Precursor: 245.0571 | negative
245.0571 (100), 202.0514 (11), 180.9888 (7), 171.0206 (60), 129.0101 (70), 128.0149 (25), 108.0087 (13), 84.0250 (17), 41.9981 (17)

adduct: [M-H]-
formula: C9H11FN2O5
fragments: 171.0206 C6H4FN2O3-, 129.0101 C4H2FN2O2-, 128.0149 C5H3FNO2-, 108.0087 C5H2NO2-, 41.9981 CNO-
name: doxifluridine
smiles: CC1OC(n2cc(F)c(=O)[nH]c2=O)C(O)C1O
instrument: Orbitrap ID-X
collision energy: NCE 20
